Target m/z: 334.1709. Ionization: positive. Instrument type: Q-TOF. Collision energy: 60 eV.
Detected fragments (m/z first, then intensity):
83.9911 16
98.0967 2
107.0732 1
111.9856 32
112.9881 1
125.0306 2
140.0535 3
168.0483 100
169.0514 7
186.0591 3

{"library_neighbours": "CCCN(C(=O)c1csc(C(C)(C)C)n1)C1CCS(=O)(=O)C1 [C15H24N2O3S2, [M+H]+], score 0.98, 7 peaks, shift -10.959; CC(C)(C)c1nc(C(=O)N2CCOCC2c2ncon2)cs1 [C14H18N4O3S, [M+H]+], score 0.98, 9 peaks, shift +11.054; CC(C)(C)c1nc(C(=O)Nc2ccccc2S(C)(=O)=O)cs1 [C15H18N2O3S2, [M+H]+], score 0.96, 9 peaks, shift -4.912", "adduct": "[M+H]+", "neutral_mass": "333.1623", "candidate_formulas": "C13H21F6N3 (-1.0 ppm), C16H29ClNO2P (+3.5 ppm), C16H23N5OS (+3.9 ppm); 33 CHNOPSFCl formulas within 10 ppm", "formula": "C16H23N5OS", "fragments": "168.0483 C8H10NOS+; 111.9856 C4H2NOS+; 83.9911 C3H2NS+", "smiles": "CC(C)(C)c1nc(C(=O)N2CCC(Cn3cncn3)CC2)cs1"}
